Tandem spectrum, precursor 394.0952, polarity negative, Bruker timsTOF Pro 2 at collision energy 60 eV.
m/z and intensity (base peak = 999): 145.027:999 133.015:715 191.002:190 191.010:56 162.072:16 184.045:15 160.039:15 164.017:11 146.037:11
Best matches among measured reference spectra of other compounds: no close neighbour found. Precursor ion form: [M-H]-. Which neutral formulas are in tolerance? C17H16F3N5OS (-0.7 ppm), C19H19F2NO4S (+5.5 ppm), C16H24Cl2FN3OS (+6.0 ppm); 166 CHNOPSFCl formulas within 10 ppm. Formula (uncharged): C17H16F3N5OS. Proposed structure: FC(F)(F)c1cccc(C(C)N(C)C(=O)Nc2c[nH]nc2-c2nccs2)c1.
